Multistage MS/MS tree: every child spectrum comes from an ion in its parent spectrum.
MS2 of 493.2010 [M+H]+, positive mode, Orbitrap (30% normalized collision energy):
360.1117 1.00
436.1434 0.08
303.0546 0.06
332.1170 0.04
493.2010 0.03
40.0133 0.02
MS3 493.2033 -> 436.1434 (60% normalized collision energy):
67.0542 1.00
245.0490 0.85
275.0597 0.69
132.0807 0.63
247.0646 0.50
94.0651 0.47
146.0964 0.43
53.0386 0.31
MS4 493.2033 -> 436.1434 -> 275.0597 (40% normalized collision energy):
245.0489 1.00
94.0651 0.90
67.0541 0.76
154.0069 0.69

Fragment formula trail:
C25H29N6O3S+ -(C3H7N)-> C22H22N5O3S+ -(C10H11NO)-> C12H11N4O2S+
1. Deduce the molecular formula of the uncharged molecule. C25H28N6O3S
2. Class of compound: Tetrahydroisoquinolines
3. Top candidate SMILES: O=C(NC1CC1)C1CCCN(c2nc3ncn(CC(=O)N4CCc5ccccc5C4)c(=O)c3s2)C1
